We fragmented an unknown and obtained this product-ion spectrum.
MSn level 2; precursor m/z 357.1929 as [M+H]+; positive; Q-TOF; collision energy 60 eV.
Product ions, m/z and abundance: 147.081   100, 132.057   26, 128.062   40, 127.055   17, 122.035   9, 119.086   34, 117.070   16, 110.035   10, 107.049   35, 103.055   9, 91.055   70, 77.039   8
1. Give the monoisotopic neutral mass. 356.1848
2. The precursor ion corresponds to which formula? C19H25N4O3+
3. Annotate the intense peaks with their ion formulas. 147.081 C10H11O+, 128.062 C10H8+, 119.086 C9H11+, 107.049 C7H7O+, 91.055 C7H7+
4. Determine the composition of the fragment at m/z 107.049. C7H7O+
5. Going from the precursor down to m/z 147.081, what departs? C9H14N4O2
6. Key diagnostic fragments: 107.049 = hydroxybenzyl, 91.055 = benzyl/tropylium, 77.039 = phenyl
7. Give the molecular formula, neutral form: C19H24N4O3
8. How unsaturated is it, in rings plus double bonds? 10
9. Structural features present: urea; benzene ring; pyrazole
10. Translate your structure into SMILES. O=C(NCCc1ccc2c(c1)CCO2)Nc1cnn(CC2CCCO2)c1
